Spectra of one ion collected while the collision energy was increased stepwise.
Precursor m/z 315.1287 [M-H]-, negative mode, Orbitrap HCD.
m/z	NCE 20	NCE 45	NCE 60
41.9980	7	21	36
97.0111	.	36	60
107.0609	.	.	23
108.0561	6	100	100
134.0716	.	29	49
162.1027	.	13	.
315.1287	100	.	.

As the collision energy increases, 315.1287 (C16H19N4OS-) gives way to 108.0561 (C5H6N3-) as the dominant ion.
- Main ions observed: 162.1027 C9H12N3-, 134.0716 C7H8N3-, 108.0561 C5H6N3-, 107.0609 C6H7N2-, 97.0111 C5H5S-, 41.9980 CNO-
- Neutral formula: C16H20N4OS
- Propose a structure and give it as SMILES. N(c1cc(C)ncn1)C1CCN(C(=O)c2cc(C)cs2)CC1
